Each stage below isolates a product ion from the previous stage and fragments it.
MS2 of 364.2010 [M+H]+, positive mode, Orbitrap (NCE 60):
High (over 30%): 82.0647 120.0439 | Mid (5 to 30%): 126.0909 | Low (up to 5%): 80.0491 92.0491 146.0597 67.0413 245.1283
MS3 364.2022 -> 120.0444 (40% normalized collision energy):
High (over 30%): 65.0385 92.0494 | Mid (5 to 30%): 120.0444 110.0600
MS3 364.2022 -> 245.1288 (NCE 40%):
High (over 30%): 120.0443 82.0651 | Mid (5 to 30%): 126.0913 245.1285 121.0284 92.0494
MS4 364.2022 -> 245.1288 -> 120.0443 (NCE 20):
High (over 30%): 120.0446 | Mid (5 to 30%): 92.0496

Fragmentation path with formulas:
C22H26N3O2+ -(C15H20N2O)-> C7H6NO+
C22H26N3O2+ -(C8H9N)-> C14H17N2O2+ -(C7H11NO)-> C7H6NO+
{"formula": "C22H25N3O2", "smiles": "O=C(CCC1CCNC1)Nc1ccc(C(=O)N2CCc3ccccc32)cc1"}
